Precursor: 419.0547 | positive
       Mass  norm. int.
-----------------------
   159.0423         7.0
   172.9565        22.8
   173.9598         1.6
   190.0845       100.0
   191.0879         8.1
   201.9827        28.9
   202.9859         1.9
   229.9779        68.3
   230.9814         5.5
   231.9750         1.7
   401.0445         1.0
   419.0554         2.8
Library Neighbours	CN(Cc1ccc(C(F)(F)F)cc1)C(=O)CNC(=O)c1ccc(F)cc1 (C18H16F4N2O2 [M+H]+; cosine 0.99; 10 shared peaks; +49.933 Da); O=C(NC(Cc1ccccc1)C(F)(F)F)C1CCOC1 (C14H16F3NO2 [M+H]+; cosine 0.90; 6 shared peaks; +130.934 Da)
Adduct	[M+H]+
Formula	C18H15Cl2F3N2O2
Smiles	CN(Cc1ccc(C(F)(F)F)cc1)C(=O)CNC(=O)c1ccc(Cl)cc1Cl
Name	2-[(2,4-dichlorophenyl)formamido]-N-methyl-N-{[4-(trifluoromethyl)phenyl]methyl}acetamide
Instrument	Bruker timsTOF Pro 2
Collision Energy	20 eV
Ccs	190.2
